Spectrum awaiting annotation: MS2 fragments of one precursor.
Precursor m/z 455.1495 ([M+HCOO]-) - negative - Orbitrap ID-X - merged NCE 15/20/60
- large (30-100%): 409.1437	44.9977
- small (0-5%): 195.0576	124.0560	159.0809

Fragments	409.1437 C22H22ClN4O2-
Formula	C22H23ClN4O2
Rdbe	13
Smiles	Cc1nccn1-c1ncccc1CNC(=O)C1(c2ccccc2Cl)CCOCC1
